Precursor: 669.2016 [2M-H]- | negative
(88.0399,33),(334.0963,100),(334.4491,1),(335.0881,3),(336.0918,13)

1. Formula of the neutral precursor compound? C16H18ClN3O3
2. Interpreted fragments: 334.0963 C16H17ClN3O3-; 88.0399 C3H6NO2-
3. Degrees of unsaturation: 9
4. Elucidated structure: Cc1nn(-c2ccc(Cl)cc2)c(C)c1CC(=O)NC(C)C(=O)O
5. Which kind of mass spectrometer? Bruker timsTOF Pro 2
6. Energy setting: 40 eV
7. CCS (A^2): 247.0
